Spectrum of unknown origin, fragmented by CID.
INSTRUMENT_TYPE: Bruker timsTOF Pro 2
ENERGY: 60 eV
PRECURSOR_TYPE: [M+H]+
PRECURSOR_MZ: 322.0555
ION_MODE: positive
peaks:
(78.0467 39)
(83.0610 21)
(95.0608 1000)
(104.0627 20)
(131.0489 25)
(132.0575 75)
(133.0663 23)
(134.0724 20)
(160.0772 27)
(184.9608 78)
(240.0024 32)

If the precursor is [M+H]+, then M = 322.0555 - 1.0073 = 321.0482 Da.
The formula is C14H16BrN3O (+1.7 ppm, RDBE 8).
Fragment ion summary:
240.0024 C10H11BrNO+, loss of C4H6N2
184.9608 C7H6BrO+, loss of C7H11N3
132.0575 C7H6N3+, loss of C7H11BrO
95.0608 C5H7N2+, loss of C9H10BrNO
78.0467 C6H6+, loss of C8H11BrN3O
Which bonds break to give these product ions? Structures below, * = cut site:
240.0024 *CN1CCOc2ccc(Br)cc2C1
95.0608 *Cc1nccn1C
Final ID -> Cn1ccnc1CN1CCOc2ccc(Br)cc2C1 | C14H16BrN3O
